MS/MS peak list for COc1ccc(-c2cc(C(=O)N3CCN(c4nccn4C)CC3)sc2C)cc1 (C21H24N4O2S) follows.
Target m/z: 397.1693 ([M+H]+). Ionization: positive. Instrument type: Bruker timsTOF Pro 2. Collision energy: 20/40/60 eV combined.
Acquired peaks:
(146.0733 11)
(159.0812 18)
(188.0299 6)
(193.1095 7)
(203.0536 6)
(216.0249 3)
(231.0483 100)
(397.1701 65)
